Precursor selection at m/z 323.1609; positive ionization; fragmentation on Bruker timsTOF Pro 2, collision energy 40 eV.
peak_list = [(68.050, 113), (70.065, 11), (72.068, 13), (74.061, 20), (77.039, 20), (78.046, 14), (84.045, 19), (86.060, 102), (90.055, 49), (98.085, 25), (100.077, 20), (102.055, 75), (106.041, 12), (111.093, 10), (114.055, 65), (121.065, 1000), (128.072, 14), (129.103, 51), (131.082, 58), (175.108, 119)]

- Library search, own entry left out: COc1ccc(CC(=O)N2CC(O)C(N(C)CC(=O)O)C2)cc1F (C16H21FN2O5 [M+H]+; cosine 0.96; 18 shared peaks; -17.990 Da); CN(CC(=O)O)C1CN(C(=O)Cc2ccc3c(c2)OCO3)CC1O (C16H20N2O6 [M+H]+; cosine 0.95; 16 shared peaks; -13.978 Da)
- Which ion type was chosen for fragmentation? [M+H]+
- What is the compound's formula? C16H22N2O5
- Major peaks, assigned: 175.108 C7H15N2O3+, 121.065 C8H9O+, 68.050 C4H6N+
- Enter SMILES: C1C(O)C(N(C)CC(=O)O)CN1C(=O)Cc1ccc(OC)cc1
